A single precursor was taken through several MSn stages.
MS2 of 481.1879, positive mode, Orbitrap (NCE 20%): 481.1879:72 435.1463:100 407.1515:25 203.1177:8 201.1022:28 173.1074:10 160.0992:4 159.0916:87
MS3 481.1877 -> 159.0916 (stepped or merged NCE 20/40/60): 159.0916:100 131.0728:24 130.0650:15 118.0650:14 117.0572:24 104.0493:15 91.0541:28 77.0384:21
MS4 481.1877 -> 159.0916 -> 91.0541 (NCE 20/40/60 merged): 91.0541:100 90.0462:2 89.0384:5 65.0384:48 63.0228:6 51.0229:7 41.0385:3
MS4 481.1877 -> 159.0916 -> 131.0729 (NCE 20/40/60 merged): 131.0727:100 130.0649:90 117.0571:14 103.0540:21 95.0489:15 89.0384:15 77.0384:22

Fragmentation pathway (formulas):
C25H26FN4O5+ -(C15H15FN2O5)-> C10H11N2+ -(C3H4N2)-> C7H7+
C25H26FN4O5+ -(C15H15FN2O5)-> C10H11N2+ -(CH2N)-> C9H9N+
1. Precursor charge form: [M+H]+
2. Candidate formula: C25H25FN4O5
3. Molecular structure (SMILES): CCOC(=O)c1nn(-c2ccc(F)cc2)c(=O)cc1OCC(=O)N1CCN(c2ccccc2)CC1
